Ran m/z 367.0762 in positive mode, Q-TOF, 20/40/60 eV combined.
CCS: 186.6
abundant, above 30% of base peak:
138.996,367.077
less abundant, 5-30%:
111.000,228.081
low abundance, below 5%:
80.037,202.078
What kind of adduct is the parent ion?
[M+H]+
Monoisotopic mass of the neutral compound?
366.0684
Fragment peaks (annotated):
138.996 C7H4ClO+, 111.000 C6H4Cl+
Fragment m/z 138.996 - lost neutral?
C12H9FN4
Predicted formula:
C19H12ClFN4O
Double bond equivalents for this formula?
15
Substructure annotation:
amide, benzene ring, imidazole, pyrimidine, aryl fluoride, aryl chloride
Compound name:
4-chloro-N-[2-(4-fluorophenyl)imidazo[1,2-a]pyrimidin-3-yl]benzamide
Best-matching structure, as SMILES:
c1ccn2c(NC(=O)c3ccc(Cl)cc3)c(-c3ccc(F)cc3)nc2n1
